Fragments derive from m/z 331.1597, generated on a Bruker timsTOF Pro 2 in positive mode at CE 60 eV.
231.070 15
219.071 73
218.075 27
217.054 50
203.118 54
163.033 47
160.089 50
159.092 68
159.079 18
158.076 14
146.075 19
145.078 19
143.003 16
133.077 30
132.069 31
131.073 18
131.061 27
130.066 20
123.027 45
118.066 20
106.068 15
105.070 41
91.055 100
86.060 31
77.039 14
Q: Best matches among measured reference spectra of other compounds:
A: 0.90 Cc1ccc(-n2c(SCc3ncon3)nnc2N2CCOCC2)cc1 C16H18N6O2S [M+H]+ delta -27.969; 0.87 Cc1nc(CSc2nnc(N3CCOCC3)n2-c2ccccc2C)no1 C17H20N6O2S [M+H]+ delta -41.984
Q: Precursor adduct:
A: [M+H]+
Q: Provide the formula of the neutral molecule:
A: C17H22N4OS
Q: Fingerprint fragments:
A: 77.039 = phenyl
Q: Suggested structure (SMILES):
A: C=C(C)CSc1nnc(N2CCOCC2)n1-c1cccc(C)c1
